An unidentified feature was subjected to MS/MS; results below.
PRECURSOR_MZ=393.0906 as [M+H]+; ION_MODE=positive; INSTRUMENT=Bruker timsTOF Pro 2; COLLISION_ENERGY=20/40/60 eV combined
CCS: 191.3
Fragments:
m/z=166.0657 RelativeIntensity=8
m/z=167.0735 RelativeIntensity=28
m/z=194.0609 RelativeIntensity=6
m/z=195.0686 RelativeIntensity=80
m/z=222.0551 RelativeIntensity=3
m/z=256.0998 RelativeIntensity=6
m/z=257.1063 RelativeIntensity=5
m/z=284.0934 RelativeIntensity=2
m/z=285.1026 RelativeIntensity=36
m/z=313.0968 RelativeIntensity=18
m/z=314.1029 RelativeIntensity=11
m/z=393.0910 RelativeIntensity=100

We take [M+H]+, so the intact neutral weighs 393.0906 - 1.0073 = 392.0833 Da.
Elemental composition C21H16N2O4S (+0.6 ppm, RDBE 15), picked from 197 formulas within 10 ppm.
Given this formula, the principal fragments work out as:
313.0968 C20H13N2O2+, loss of CH4O2S
285.1026 C19H13N2O+, loss of C2H4O3S
222.0551 C14H8NO2+, loss of C7H9NO2S
194.0609 C13H8NO+, loss of C8H9NO3S
166.0657 C12H8N+, loss of C9H9NO4S
It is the C21H16N2O4S compound drawn as CS(=O)(=O)c1ccccc1NC(=O)c1cc(-c2ccco2)nc2ccccc12.
